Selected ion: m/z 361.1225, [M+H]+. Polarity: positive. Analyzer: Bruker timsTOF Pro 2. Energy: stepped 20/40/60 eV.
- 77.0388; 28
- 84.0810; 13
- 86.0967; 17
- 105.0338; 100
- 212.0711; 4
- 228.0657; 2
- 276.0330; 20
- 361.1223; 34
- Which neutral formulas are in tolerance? C18H20N2O4S (+2.3 ppm), C10H17ClN10O3 (-5.9 ppm), C14H24Cl2F2N2O2 (-8.5 ppm); 107 CHNOPSFCl formulas within 10 ppm
- From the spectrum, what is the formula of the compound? C18H20N2O4S
- Losses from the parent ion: C5H11N (piperidine) to 276.0330
- Which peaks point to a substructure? 105.0338 = benzoyl, 84.0810 = tetrahydropyridinium (piperidine type), 77.0388 = phenyl
- Structure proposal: O=C(Nc1cc(S(=O)(=O)N2CCCCC2)ccc1O)c1ccccc1
